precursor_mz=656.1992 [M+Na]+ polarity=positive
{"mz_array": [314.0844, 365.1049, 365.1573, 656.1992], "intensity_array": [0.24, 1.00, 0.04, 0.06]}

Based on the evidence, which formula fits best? C23H39NO19
Loss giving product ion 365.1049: C11H17NO8
So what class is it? Lipids and lipid-like molecules / Fatty Acyls
What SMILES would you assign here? CC(=O)NC1C(O)CC(OC2C(O)C(CO)OC(OC(C(O)CO)C(O)C(O)C=O)C2O)(C(=O)O)OC1C(O)C(O)CO
Which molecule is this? 3'-Sialyllactose
Instrument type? Orbitrap ID-X
Which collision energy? NCE 30%
